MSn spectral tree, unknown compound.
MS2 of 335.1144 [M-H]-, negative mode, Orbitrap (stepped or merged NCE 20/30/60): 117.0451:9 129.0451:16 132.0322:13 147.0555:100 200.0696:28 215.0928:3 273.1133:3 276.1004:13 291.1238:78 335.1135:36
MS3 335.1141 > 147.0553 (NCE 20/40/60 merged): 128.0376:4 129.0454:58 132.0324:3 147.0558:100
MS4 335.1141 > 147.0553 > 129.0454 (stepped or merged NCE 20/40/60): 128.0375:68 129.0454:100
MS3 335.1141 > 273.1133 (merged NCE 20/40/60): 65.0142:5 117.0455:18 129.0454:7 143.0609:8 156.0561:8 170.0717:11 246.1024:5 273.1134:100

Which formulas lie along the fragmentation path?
C18H15N4O3- -(CH2O3)-> C17H13N4-
FORMULA: C18H16N4O3
SMILES: c1cc(OC)ccc1Nc1nccc(Nc2cccc(C(=O)O)c2)n1
